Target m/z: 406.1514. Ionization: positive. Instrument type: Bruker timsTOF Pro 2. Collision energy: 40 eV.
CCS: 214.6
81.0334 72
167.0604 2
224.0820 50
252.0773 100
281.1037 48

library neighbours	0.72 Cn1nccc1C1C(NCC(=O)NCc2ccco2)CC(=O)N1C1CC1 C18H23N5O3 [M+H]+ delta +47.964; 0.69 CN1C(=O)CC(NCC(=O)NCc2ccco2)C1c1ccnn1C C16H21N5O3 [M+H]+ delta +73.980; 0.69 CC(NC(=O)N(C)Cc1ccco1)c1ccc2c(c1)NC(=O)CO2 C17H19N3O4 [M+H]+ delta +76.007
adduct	[M+H]+
formula	C21H19N5O4
precursor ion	C21H20N5O4+
smiles	O=C(CNC(=O)c1cccc(-c2cnc3[nH]c(=O)n(C)c3c2)c1)NCc1ccco1
